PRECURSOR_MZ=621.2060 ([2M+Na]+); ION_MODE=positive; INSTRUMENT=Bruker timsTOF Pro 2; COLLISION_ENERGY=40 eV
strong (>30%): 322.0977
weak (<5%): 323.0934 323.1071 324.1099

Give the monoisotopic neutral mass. 299.1081. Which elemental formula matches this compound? C13H15F2N3O3. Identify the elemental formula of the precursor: C26H30F4N6NaO6+.
